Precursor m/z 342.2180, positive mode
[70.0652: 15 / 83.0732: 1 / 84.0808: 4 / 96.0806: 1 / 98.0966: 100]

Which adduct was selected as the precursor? [M+H]+. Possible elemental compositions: C20H27N3O2 (+1.2 ppm), C12H32ClN7S (-6.2 ppm), C13H32FN5S2 (+7.1 ppm), C14H32ClN3O4 (+7.6 ppm), C13H32N3O5P (+8.1 ppm); 28 CHNOPSFCl formulas within 10 ppm. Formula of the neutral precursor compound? C20H27N3O2. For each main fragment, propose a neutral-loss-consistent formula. 98.0966 C6H12N+; 84.0808 C5H10N+; 70.0652 C4H8N+. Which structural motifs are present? amide, tertiary amine, nitrile, benzene ring, piperidine. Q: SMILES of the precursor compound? CN1CCC(Oc2ccc(CNC(=O)C3(C#N)CCCC3)cc2)CC1. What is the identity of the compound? 1-cyano-N-({4-[(1-methylpiperidin-4-yl)oxy]phenyl}methyl)cyclopentane-1-carboxamide. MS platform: Bruker timsTOF Pro 2. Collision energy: 60 eV. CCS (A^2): 192.7.
